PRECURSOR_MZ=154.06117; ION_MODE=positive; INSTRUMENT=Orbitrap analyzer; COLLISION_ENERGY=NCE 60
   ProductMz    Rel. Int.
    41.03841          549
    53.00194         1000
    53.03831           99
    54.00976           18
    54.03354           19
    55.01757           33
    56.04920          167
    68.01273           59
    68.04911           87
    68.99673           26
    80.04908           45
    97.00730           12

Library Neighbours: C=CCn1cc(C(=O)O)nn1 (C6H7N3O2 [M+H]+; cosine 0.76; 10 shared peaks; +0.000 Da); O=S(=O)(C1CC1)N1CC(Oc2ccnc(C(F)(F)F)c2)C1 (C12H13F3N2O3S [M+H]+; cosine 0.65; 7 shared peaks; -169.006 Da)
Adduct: [M+H]+
Neutral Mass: 153.0538
Formula: C6H7N3O2
Fragments: 41.03841 C3H5+
Smiles: O=C(O)c1cn(C2CC2)nn1
